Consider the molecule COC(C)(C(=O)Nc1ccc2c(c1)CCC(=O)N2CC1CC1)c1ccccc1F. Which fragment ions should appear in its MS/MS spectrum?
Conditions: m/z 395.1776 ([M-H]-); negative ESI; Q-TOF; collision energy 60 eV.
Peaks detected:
>30%: 343.145 [C22H19N2O2-] 288.091 [C18H12N2O2-] 287.083 286.074 259.087 144.044 [C9H6NO-]. 5-30%: 315.151 [C18H20FN2O2-] 313.136 [C18H18FN2O2-] 299.120 [C17H16FN2O2-] 275.117 [C18H15N2O-] 273.104 [C18H13N2O-] 231.094 130.064 [C9H8N-]. <5%: 286.111 [C19H14N2O-] 277.100 261.103 246.093 [C17H12NO-].
Ion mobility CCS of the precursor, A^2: 203.9
